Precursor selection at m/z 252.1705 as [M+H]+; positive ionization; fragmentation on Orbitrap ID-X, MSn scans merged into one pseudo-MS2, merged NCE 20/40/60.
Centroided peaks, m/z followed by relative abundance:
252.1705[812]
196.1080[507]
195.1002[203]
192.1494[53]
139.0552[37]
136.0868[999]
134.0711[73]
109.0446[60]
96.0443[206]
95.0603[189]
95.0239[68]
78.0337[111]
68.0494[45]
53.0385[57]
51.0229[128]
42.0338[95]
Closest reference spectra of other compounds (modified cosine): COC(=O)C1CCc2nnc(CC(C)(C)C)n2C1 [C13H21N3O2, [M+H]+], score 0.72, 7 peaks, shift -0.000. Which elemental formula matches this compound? C13H21N3O2. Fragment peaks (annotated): 196.1080 C9H14N3O2+; 195.1002 C9H13N3O2+; 192.1494 C11H18N3+; 136.0868 C7H10N3+; 134.0711 C7H8N3+; 53.0385 C4H5+; 51.0229 C4H3+. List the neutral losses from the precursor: C4H8 (butene) to 196.1080. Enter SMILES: COC(=O)C1CCn2c(nnc2CC(C)(C)C)C1.
